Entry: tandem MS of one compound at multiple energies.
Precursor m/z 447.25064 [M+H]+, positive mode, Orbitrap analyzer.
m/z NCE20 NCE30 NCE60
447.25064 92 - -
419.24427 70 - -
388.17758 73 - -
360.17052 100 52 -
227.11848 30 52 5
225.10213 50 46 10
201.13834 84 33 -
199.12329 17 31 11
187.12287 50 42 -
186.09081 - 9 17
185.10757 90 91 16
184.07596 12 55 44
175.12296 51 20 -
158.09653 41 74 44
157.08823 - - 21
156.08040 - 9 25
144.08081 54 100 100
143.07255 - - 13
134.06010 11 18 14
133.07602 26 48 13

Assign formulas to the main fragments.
388.17758 C22H22N5O2+, 175.12296 C11H15N2+, 158.09653 C11H12N+, 157.08823 C11H11N+, 156.08040 C11H10N+, 144.08081 C10H10N+, 143.07255 C10H9N+, 134.06010 C8H8NO+
Give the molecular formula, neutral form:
C25H30N6O2
Translate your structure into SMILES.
Cc1cc(C(=O)NC(C)C)ccc1NC(=O)c1nnn(-c2cccc3c2CCN(C)C3)c1C
